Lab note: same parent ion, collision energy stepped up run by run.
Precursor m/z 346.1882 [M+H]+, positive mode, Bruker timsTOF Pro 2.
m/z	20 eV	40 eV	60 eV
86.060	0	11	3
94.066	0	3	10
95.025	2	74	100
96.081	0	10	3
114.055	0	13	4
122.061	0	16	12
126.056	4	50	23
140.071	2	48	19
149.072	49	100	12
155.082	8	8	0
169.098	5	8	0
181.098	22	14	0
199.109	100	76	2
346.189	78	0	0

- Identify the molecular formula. C17H23N5O3
- Which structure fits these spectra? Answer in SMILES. O=C1CC(C(=O)NC)CN1C1CN(C(=O)c2cnn(CC3CC3)c2)C1
